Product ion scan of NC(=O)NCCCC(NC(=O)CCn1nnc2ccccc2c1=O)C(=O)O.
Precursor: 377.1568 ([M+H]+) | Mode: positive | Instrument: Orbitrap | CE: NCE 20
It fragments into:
70.0650 76 C4H8N+
113.0708 80 C5H9N2O+
114.0549 18 C5H8NO2+
115.0865 45 C5H11N2O+
121.0284 21
146.0600 18
150.0549 22 C8H8NO2+
158.0924 29 C6H12N3O2+
174.0550 29
192.0654 100
213.0870 23 C9H13N2O4+
229.1295 21
